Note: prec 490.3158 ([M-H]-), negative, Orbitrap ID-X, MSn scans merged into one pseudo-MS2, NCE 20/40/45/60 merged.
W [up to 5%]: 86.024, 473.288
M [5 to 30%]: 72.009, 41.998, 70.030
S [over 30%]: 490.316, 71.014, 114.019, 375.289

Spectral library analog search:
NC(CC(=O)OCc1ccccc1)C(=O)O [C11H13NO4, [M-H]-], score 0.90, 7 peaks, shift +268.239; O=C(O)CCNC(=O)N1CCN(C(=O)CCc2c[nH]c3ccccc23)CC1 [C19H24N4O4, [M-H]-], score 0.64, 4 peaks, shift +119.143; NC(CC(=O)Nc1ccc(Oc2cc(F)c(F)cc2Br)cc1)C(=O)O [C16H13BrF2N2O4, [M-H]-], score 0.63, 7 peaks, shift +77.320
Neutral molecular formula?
C28H45NO6
Q: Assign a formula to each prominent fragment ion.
375.289 C24H39O3-, 114.019 C4H4NO3-, 71.014 C3H3O2-
In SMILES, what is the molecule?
CC(CCC(=O)O)C1CCC2C3CCC4CC(OC(=O)C(N)CC(=O)O)CCC4(C)C3CCC12C
Which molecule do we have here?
alpha-2,3-sialyltransferase-IN-1
